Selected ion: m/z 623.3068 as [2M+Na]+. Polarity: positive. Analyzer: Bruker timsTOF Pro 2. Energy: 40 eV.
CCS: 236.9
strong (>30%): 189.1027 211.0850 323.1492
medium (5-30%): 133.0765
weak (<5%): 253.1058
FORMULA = C16H20N4O2
FRAGMENTS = 211.0850 C11H12N2NaO+; 189.1027 C11H13N2O+; 133.0765 C8H9N2+
SMILES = c1cccc2c1N(Cc1noc(CCC)n1)CC(C)C(=O)N2
